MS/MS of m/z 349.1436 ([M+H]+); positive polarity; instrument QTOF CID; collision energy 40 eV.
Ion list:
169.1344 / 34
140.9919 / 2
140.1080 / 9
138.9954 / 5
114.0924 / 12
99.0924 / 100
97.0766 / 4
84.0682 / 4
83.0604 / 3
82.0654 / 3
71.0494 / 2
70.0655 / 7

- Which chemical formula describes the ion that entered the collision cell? C17H22ClN4O2+
- The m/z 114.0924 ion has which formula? C6H12NO+
- Neutral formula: C17H21ClN4O2
- How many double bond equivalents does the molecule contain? 9
- What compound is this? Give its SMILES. CC(C)C(=O)N1CCN(Cc2noc(-c3ccc(Cl)cc3)n2)CC1
